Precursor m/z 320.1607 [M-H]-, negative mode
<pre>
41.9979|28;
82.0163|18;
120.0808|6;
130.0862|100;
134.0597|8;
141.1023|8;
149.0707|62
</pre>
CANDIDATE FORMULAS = C17H24FN3S (+1.5 ppm), C7H22F3N9S (+2.7 ppm), C16H23N3O4 (-2.7 ppm), C14H22F3N3O2 (+4.9 ppm), C9H23N9O2S (-4.9 ppm); 13 CHNOPSFCl formulas within 5 ppm
FORMULA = C16H23N3O4
DIAGNOSTIC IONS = 41.9979 = cyanate
GROUPS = carboxylic acid, amide
SMILES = CCC(C)C(NC(=O)Cn1nc2c(cc1=O)CCCC2)C(=O)O
INSTRUMENT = Orbitrap ID-X
COLLISION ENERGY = NCE 60
